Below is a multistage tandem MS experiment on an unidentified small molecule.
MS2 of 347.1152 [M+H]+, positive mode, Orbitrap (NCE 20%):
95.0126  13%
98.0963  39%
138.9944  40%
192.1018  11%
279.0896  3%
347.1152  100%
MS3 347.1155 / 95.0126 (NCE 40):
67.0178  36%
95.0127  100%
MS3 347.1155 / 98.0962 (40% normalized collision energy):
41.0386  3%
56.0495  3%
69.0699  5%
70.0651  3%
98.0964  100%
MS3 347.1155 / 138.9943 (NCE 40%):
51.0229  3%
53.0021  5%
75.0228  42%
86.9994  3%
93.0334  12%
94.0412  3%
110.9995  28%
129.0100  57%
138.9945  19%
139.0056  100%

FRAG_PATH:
C18H20ClN2O3+, minus C13H17ClN2O gives C5H3O2+
C18H20ClN2O3+, minus C12H8ClNO3 gives C6H12N+
C18H20ClN2O3+, minus C11H16N2O2 gives C7H4ClO+
Q: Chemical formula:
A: C18H19ClN2O3
Q: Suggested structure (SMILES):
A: O=C(NCC1CCN(C(=O)c2ccoc2)CC1)c1ccccc1Cl
